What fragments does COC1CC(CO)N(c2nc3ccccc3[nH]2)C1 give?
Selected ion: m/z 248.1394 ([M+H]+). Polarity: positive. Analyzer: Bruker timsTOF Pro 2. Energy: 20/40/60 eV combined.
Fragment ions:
92.050  3 = C6H6N+; 118.053  9 = C7H6N2+; 119.061  7 = C7H7N2+; 131.061  7 = C8H7N2+; 132.066  6; 133.065  12; 146.072  7 = C8H8N3+; 157.068  4; 158.072  17 = C9H8N3+; 160.087  3 = C9H10N3+; 170.072  4 = C10H8N3+; 172.087  10 = C10H10N3+; 174.067  3 = C9H8N3O+; 183.080  3; 198.103  12 = C12H12N3+; 216.114  4 = C12H14N3O+; 230.129  5 = C13H16N3O+; 248.140  100 = C13H18N3O2+
Ion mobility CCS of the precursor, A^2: 155.6
